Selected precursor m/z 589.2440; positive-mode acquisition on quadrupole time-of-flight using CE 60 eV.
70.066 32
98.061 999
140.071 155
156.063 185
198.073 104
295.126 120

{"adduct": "[2M+H]+", "formula": "C15H16F2N2O2", "fragments": "98.061 C5H8NO+; 70.066 C4H8N+", "smiles": "O=C1CCCC(CC(=O)N2CCc3c(F)cc(F)cc32)N1"}
